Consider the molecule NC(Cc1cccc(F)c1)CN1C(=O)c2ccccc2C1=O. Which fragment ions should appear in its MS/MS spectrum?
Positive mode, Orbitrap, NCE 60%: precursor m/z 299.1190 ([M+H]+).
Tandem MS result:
Major (> 30 %)	135.0602 [C9H8F+]	160.0392 [C9H6NO2+]
Moderate (5–30 %)	109.0445 [C7H6F+]	115.0540 [C9H7+]	130.0285 [C8H4NO+]	133.0282 [C8H5O2+]	133.0447 [C9H6F+]
Minor (≤ 5 %)	105.0332 [C7H5O+]
